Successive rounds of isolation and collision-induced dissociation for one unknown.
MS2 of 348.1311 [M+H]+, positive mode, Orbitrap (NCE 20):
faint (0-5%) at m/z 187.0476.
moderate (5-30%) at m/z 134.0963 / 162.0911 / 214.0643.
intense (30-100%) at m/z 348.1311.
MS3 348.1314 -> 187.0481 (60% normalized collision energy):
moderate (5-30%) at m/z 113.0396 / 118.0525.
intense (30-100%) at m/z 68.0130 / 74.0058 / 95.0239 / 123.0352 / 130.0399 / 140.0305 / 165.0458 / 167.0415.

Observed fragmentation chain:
C18H17F3N3O+ -(C10H11NO)-> C8H6F3N2+
{"formula": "C18H16F3N3O", "smiles": "Cc1cc(C)cc(NC(=O)Cn2c(C(F)(F)F)nc3ccccc32)c1"}
